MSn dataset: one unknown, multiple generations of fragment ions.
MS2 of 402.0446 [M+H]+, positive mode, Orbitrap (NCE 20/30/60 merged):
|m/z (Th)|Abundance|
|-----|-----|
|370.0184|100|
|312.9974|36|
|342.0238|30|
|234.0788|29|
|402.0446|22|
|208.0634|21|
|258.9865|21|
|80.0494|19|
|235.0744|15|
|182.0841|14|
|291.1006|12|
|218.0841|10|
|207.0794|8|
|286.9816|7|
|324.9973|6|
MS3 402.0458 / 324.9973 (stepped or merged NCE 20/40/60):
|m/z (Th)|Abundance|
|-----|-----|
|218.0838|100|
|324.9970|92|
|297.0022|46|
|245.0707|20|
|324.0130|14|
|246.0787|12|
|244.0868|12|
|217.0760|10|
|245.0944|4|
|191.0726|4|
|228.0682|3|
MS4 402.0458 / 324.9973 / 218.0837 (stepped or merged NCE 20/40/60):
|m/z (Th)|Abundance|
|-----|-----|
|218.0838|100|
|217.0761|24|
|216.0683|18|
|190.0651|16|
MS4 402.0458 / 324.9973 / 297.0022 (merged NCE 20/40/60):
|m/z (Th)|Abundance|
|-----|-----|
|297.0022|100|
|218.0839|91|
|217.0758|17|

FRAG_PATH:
C18H17BrN3O3+, minus C2H7NO2 gives C16H10BrN2O+, minus CO gives C15H10BrN2+
1. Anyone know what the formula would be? C18H16BrN3O3
2. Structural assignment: COC(=O)CCC1N=C(c2ccccn2)c2cc(Br)ccc2NC1=O
